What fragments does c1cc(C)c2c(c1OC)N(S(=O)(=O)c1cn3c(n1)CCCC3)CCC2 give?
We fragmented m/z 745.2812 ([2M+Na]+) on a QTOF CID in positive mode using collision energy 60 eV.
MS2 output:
145.074 (100), 176.108 (4), 184.074 (5), 198.089 (17), 209.036 (8), 384.135 (32)
CCS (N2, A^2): 259.3
